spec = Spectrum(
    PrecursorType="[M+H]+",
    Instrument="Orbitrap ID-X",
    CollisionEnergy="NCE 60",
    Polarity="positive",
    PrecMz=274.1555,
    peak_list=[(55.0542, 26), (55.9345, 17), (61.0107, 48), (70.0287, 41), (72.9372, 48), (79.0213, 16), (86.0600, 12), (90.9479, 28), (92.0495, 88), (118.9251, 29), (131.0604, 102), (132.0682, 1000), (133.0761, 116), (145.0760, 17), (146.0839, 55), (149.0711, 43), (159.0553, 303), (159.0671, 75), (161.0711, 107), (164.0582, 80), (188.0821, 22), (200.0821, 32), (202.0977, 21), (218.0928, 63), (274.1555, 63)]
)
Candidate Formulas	C7H21ClFN7O (+0.8 ppm), C10H22F3N3S (-1.6 ppm), C15H19N3O2 (+1.8 ppm), C12H20FN3O3 (-2.4 ppm), C14H24ClNO2 (-4.9 ppm); 9 CHNOPSFCl formulas within 5 ppm
Formula	C15H19N3O2
Fragments	161.0711 C9H9N2O+, 159.0553 C9H7N2O+, 133.0761 C8H9N2+, 132.0682 C8H8N2+, 131.0604 C8H7N2+
Groups	amide, benzene ring, morpholine, imidazole
Smiles	CCC1COCCN1C(=O)c1ccc2c(c1)ncn2C
